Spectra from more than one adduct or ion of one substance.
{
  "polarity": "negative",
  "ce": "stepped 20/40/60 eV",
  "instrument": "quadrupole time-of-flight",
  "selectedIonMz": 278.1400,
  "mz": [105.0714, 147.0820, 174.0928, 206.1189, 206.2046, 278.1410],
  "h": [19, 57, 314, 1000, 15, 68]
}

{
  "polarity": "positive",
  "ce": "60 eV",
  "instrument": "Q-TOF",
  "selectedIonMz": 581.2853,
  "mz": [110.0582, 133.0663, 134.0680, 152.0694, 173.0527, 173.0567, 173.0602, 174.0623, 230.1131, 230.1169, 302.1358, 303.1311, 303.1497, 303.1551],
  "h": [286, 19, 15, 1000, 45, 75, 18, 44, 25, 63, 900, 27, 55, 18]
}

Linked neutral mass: 279.1473 from 278.1400 as [M-H]-, 279.1480 from 581.2853 as [2M+Na]+
Composition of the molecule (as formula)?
C15H21NO4
Assigned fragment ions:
from the [2M+Na]+ precursor, 302.1358 C15H21NNaO4+, 230.1169 C14H16NO2+, 110.0582 C4H9NNaO+
Molecular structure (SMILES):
c1(C)cc(C)cc(C(=O)N(CCOC)CCC(=O)O)c1
